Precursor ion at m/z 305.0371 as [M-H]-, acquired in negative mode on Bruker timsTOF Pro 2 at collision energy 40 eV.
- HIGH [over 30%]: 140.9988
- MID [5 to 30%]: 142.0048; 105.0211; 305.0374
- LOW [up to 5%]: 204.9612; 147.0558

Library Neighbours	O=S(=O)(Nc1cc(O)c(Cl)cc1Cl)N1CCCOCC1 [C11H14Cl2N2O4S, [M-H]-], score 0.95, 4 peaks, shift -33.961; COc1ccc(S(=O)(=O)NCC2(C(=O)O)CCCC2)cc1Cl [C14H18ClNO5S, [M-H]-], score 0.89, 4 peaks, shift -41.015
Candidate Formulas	C11H15ClN2O4S (+0.9 ppm), C12H10F4N2OS (-2.0 ppm), C10H15F4O2PS (-7.4 ppm), C9H18Cl2FN2O2P (-7.6 ppm), C11H15ClF4OS (-8.0 ppm); 81 CHNOPSFCl formulas within 10 ppm
Formula	C11H15ClN2O4S
Smiles	O=S(=O)(Nc1cc(O)ccc1Cl)N1CCCOCC1
Name	N-(2-chloro-5-hydroxyphenyl)-1,4-oxazepane-4-sulfonamide
